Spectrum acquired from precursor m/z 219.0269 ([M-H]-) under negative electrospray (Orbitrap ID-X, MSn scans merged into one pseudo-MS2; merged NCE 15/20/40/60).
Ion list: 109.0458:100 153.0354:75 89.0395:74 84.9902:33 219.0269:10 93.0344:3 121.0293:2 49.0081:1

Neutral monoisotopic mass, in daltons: 220.0347. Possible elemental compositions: C7H12N2O2S2 (+0.7 ppm), C7H9F5S (-1.5 ppm), C15H8S (-2.2 ppm), C9H7F3O3 (-2.5 ppm), C12H6F2O2 (+2.7 ppm); 9 CHNOPSFCl formulas within 5 ppm. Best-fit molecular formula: C9H7F3O3. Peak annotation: 153.0354 C8H6FO2-, 89.0395 C7H5-, 84.9902 CF3O-. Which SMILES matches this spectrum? O=C(O)c1ccc(COC(F)(F)F)cc1. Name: 4-[(TRIFLUOROMETHOXY)METHYL]BENZOIC ACID.
